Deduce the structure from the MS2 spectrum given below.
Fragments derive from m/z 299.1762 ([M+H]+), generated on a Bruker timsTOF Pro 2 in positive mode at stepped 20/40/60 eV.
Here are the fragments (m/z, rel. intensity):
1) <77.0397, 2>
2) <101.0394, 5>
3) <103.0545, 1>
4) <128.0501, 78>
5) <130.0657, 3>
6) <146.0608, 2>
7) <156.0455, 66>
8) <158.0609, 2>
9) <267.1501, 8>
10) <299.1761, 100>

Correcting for [M+H]+, the parent compound comes out at 299.1762 - 1.0073 = 298.1689 Da.
10 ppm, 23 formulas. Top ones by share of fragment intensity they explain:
C10H24ClFN6O +1.7 ppm, 45%
C9H24FN6O2P +2.3 ppm, 46%
C18H22N2O2 +2.7 ppm, 100%
C8H20F2N8O2 +4.0 ppm, 49%
C13H23ClN6 +5.5 ppm, 44%
Best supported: C18H22N2O2, mass error +2.7 ppm, RDBE 9.
Breaking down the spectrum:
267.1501 C17H19N2O+, loss of methanol (CH4O)
156.0455 C10H6NO+, loss of C8H17NO
130.0657 C9H8N+, loss of C9H15NO2
128.0501 C9H6N+, loss of C9H17NO2
The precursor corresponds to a C18H22N2O2 species with structure COCC1CCCCN(C(=O)c2cncc3ccccc23)C1.
